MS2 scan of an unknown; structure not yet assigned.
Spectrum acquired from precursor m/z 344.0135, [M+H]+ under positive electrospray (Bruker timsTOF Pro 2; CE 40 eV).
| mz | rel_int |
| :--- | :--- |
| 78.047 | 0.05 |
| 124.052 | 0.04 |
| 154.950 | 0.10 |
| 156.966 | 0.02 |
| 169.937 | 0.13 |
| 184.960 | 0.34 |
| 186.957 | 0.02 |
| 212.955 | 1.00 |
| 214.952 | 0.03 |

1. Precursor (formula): C13H15BrNO5+
2. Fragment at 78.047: C6H6+
3. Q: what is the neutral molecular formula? C13H14BrNO5
4. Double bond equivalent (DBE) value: 7
5. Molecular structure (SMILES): O=C(O)C1CN(C(=O)c2cc(OC)ccc2Br)CCO1
